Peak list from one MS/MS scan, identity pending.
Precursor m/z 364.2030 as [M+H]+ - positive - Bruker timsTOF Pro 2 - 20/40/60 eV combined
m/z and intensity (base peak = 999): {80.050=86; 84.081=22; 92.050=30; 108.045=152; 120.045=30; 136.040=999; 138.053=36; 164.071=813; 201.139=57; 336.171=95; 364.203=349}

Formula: C22H25N3O2
Smiles: CCOc1nc(C)ccc1C(=O)N1CCC(c2c[nH]c3ccccc23)CC1
